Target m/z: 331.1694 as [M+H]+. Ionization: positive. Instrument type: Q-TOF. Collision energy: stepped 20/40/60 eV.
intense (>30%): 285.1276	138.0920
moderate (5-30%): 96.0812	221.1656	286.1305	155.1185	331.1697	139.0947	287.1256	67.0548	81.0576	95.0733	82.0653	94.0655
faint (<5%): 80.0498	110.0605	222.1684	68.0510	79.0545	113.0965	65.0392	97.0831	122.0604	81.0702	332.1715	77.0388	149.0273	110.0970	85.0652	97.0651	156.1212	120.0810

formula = C15H26N2O4S
smiles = CCOC1(CS(=O)(=O)NC(C)Cc2c(C)noc2C)CCC1
